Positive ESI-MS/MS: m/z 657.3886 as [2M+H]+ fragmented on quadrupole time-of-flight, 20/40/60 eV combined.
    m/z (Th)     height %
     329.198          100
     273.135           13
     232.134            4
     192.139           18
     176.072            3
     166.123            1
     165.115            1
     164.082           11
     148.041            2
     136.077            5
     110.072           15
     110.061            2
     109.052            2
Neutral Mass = 328.1899
Formula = C18H24N4O2
Precursor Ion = C36H49N8O4+
Rdbe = 9
Smiles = c1c(N2CCC(Nc3cccc(OCC(C)C)c3)C2=O)cnn1C
